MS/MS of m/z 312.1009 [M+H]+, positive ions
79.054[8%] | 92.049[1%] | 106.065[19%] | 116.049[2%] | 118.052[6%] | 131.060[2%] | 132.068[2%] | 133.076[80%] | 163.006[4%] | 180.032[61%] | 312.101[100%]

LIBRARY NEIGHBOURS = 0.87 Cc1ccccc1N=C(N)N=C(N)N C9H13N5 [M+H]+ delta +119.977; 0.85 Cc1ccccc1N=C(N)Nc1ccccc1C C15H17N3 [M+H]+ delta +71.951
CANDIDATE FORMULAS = C16H14ClN5 (-0.5 ppm), C11H11F2N7O2 (-1.9 ppm), C13H14F5NO2 (-2.7 ppm), C14H18FN3S2 (+3.2 ppm), C19H12F3N (+4.6 ppm); 23 CHNOPSFCl formulas within 5 ppm
FORMULA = C16H14ClN5
PRECURSOR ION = C16H15ClN5+
FRAGMENTS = 180.032 C8H7ClN3+; 133.076 C8H9N2+; 106.065 C7H8N+
RDBE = 12
SMILES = Clc1ccc2ncnc(N3C4CCC3c3cn[nH]c3C4)c2c1
INSTRUMENT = Orbitrap ID-X
COLLISION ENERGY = merged NCE 20/45/60
